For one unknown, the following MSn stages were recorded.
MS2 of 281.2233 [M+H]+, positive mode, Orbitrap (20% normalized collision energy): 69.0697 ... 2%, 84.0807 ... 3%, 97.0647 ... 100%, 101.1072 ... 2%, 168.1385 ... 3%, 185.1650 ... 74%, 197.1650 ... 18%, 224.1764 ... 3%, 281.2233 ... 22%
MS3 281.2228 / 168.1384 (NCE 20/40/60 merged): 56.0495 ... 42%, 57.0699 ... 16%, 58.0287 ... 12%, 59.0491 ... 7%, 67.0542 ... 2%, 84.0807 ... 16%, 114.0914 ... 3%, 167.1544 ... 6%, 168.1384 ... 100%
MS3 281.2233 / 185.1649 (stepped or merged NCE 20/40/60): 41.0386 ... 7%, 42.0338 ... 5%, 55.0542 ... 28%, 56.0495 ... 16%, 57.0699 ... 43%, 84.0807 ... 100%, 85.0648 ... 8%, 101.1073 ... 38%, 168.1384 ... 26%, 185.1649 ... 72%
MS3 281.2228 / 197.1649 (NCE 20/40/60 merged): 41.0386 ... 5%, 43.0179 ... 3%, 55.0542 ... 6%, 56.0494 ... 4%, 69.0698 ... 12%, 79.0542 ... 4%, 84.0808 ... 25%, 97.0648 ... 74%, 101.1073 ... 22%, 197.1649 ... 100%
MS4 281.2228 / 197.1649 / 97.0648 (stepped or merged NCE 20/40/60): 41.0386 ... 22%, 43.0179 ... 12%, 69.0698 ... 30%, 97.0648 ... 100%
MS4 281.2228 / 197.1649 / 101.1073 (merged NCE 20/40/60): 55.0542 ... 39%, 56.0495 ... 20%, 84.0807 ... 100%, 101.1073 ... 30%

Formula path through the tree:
C16H29N2O2+, minus C6H11NO gives C10H18NO+
C16H29N2O2+, minus C6H8O gives C10H21N2O+
C16H29N2O2+, minus C5H8O gives C11H21N2O+, minus C5H12N2 gives C6H9O+
C16H29N2O2+, minus C5H8O gives C11H21N2O+, minus C6H8O gives C5H13N2+
Proposed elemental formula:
C16H28N2O2
Proposed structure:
CC(C)CC(=O)N1CCC(NC(=O)C2CC2(C)C)CC1
